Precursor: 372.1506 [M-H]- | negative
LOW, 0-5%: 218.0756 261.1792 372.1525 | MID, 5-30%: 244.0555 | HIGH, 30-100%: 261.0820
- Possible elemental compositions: C12H29Cl2N7S (-0.9 ppm), C15H30ClFNO4P (-1.7 ppm), C18H23N5O2S (+1.7 ppm), C12H26Cl2FN7O (+5.0 ppm), C10H21F6N5O3 (+8.1 ppm); 76 CHNOPSFCl formulas within 10 ppm
- Best-fit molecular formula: C18H23N5O2S
- Can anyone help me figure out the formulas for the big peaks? 261.0820 C12H13N4OS-; 244.0555 C12H10N3OS-
- Which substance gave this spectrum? 1-cyclopentyl-3-(2-{[5-(4-ethylphenyl)-4H-1,2,4-triazol-3-yl]sulfanyl}acetyl)urea
- Any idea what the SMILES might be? C1CCC(NC(=O)NC(=O)CSc2nnc(-c3ccc(CC)cc3)[nH]2)C1
- Which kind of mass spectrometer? Bruker timsTOF Pro 2
- Collision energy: 20 eV
- Collision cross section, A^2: 201.6
